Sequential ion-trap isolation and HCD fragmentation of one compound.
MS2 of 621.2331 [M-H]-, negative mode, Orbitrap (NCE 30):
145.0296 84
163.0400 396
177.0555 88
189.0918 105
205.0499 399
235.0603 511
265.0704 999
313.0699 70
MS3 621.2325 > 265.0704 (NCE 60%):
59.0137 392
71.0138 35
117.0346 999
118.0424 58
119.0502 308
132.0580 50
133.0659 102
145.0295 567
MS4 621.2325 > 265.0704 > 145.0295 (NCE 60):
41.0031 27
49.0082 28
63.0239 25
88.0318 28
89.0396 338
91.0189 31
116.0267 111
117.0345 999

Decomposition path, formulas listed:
C34H37O11- -(C21H24O5)-> C13H13O6- -(C4H8O4)-> C9H5O2-
{"formula": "C34H38O11", "smiles": "O=C(CCc1ccc(O)cc1)CC(CCc1ccc(O)cc1)OC1OC(COC(=O)C=Cc2ccc(O)cc2)C(O)C(O)C1O"}
